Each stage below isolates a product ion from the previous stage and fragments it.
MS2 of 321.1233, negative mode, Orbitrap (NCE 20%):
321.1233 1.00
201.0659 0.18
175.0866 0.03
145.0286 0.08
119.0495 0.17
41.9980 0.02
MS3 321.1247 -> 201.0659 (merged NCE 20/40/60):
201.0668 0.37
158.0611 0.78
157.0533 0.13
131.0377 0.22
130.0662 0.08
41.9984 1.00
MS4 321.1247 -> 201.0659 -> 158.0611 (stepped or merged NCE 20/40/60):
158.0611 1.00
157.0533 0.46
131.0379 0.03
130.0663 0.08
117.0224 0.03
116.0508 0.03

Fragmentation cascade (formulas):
C19H17N2O3- -(C8H8O)-> C11H9N2O2- -(CHNO)-> C10H8NO-
1. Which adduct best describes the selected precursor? [M-H]-
2. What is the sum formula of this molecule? C19H18N2O3
3. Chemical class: Organoheterocyclic compounds / Indoles and derivatives
4. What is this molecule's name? N-(p-Coumaroyl) Serotonin
5. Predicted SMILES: O=C(C=Cc1ccc(O)cc1)NCCc1c[nH]c2ccc(O)cc12
